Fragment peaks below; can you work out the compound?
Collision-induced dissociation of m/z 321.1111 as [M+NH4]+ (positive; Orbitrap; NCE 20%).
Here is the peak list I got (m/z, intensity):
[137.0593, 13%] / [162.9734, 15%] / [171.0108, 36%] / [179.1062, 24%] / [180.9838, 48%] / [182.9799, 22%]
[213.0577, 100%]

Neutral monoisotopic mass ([M+NH4]+): 321.1111 - 18.0338 = 303.0773 Da
formula_candidates=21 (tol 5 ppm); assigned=C12H17NO6S; error=-1.3 ppm; rdbe=5
Going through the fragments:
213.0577 C10H13O3S+, loss of C2H8N2O3
171.0108 C7H7O3S+, loss of C5H14N2O3
Substructures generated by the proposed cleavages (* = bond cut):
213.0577 *S(=O)(=O)c1ccc(OC(C)C)c(C)c1
171.0108 *Oc1ccc(S(*)(=O)=O)cc1C
Match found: C12H17NO6S / c1cc(OC(C)C)c(C)cc1S(=O)(=O)NOCC(=O)O
